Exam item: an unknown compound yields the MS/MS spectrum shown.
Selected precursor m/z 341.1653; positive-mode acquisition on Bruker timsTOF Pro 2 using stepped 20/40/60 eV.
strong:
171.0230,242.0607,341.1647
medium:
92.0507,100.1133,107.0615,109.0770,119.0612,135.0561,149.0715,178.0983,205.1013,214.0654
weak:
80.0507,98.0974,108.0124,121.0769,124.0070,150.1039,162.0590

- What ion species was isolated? [M+H]+
- Exact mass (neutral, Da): 340.1569
- What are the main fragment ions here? 242.0607 C9H12N3O3S+, 135.0561 C7H7N2O+, 119.0612 C7H7N2+
- Propose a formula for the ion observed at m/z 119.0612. C7H7N2+
- Formula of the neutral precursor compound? C15H24N4O3S
- Detected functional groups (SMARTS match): amide, sulfonamide, pyridine, piperidine
- SMILES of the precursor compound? Cc1ccc(NC(=O)CN(C)S(=O)(=O)N2CCCCC2C)nc1
